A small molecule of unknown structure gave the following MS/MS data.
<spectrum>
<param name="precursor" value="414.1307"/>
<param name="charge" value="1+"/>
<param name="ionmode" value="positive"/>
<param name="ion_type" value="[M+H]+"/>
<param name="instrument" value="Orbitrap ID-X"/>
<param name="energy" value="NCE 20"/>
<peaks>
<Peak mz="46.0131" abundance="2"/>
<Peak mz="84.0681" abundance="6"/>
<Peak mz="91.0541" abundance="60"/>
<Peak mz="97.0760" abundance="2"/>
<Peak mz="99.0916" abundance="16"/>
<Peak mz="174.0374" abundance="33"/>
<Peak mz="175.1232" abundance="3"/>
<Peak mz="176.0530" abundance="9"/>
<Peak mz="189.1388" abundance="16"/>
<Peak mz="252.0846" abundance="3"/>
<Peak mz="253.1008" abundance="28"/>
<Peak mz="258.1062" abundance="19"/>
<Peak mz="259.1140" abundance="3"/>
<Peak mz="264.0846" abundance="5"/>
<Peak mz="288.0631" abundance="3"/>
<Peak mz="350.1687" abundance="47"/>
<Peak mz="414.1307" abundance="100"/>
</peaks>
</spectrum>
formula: C21H23N3O2S2
smiles: O=S(=O)(Cc1ccccc1)N1CCN(Cc2nc(-c3ccccc3)cs2)CC1
